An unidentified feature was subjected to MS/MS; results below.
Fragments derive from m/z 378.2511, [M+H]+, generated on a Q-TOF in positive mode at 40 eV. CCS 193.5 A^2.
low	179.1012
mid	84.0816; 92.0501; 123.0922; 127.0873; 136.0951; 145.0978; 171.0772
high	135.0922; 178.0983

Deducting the [M+H]+ adduct from the precursor gives 378.2511 - 1.0073 = 377.2438 Da.
My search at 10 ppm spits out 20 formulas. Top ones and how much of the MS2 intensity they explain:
C19H31N5O3 +3.0 ppm, 100%
C19H31F4N3 -4.2 ppm, 90%
C13H32N9O2P +5.7 ppm, 100%
C14H29F2N9O -6.6 ppm, 75%
C24H31N3O -7.7 ppm, 91%
Tie-break: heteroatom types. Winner C19H31N5O3 (+3.0 ppm, RDBE 7); runner-up C13H32N9O2P needs more element kinds.
Annotated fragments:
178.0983 C9H12N3O+, loss of C10H20N2O2
171.0772 C7H11N2O3+, loss of C12H21N3
145.0978 C6H13N2O2+, loss of C13H19N3O
135.0922 C8H11N2+, loss of C11H21N3O3
127.0873 C6H11N2O+, loss of C13H21N3O2
123.0922 C7H11N2+, loss of C12H21N3O3
92.0501 C6H6N+, loss of C13H26N4O3
Each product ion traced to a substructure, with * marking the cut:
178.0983 *C(=O)NCc1cccnc1N(C)C
171.0772 *OC(=O)NC1CCCN(C(*)=O)C1
145.0978 *OC(=O)NC1CCCN(*)C1
135.0922 *Cc1cccnc1N(C)C
Taken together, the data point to CN(C)c1ncccc1CNC(=O)N1CCCC(NC(=O)OC(C)(C)C)C1 (C19H31N5O3).
